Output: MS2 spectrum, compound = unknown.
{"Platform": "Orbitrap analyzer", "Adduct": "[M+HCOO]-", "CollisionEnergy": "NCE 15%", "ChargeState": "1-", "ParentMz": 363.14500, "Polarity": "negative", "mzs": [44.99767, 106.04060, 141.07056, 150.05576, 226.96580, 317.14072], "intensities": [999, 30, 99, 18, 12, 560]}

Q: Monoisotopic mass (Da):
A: 318.1481
Q: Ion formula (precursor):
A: C20H19N4O3-
Q: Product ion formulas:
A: 317.14072 C19H17N4O-; 141.07056 C11H9-
Q: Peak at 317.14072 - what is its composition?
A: C19H17N4O-
Q: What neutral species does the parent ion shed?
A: CH2O2 (formic acid from the adduct) to 317.14072
Q: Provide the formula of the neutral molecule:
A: C19H18N4O
Q: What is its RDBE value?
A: 13
Q: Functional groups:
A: amide, benzene ring, imidazole, pyrazole
Q: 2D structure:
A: O=C(Cc1cccc2ccccc12)NCCn1ccn2nccc12
